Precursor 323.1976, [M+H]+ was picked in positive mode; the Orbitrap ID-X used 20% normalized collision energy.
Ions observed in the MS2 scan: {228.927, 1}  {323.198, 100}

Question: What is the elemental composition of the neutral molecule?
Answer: C18H22N6
